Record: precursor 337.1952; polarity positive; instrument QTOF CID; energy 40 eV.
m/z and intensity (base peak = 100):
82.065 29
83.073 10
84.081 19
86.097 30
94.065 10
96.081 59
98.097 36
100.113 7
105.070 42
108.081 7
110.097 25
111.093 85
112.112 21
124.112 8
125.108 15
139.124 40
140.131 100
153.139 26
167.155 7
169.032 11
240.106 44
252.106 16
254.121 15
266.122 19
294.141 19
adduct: [M+H]+
formula: C18H28N2O2S
smiles: Cc1ccc(C)c(S(=O)(=O)CCN2CCCN(C3CC3)CC2)c1
name: 1-cyclopropyl-4-[2-(2,5-dimethylbenzenesulfonyl)ethyl]-1,4-diazepane
